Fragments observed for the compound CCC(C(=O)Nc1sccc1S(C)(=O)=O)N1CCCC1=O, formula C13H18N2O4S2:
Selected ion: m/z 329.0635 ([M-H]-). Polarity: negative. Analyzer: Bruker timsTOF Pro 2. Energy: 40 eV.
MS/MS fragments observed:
63.962	2
78.985	28
94.983	3
95.990	43
96.998	91
111.986	12
115.963	3
123.986	26
143.958	14
159.953	20
164.017	3
166.033	3
168.103	30
174.977	100
207.058	2
235.055	28
244.009	4
250.078	59
311.054	3
329.063	97
Ion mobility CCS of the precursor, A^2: 180.2
